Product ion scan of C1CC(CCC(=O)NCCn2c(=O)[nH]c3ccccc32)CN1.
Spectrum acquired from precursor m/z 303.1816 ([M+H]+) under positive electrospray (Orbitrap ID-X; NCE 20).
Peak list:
intense [>30%] | 178.097,303.182,126.091
moderate [5-30%] | 161.071
